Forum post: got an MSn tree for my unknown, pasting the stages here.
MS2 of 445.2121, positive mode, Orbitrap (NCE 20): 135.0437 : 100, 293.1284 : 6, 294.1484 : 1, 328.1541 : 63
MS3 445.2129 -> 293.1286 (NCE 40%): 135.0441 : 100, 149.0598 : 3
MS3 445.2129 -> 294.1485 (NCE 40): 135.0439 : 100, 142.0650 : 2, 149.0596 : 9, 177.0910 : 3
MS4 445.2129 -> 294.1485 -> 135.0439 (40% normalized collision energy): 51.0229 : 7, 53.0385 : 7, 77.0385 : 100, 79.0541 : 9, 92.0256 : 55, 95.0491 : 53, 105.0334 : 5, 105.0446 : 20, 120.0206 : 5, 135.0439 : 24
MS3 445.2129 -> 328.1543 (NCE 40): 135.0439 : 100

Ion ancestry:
C27H29N2O4+ -(C9H12O2)-> C18H17N2O2+
C27H29N2O4+ -(C8H9NO2)-> C19H20NO2+ -(C11H13N)-> C8H7O2+
C27H29N2O4+ -(C8H7N)-> C19H22NO4+
Adduct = [M+H]+
Formula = C27H28N2O4
Smiles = CCOc1ccc(C(CNC(=O)c2ccccc2OC)c2c[nH]c3ccccc23)cc1OC
